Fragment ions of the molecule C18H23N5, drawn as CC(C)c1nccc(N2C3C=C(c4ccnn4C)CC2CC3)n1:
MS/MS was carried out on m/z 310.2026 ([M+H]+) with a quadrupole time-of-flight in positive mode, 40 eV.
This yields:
<mz>138.1036 173.1082 95.0611 91.0550 310.2028 158.0845 123.0800 145.0769 107.0612 147.0925 132.0814 146.0976 132.0692 131.0738 117.0582 188.1194 115.0548 83.0608 157.0766 176.1186</mz>
<intensity>100 99 54 42 15 13 11 10 8 8 8 7 7 6 6 6 5 4 4 4</intensity>
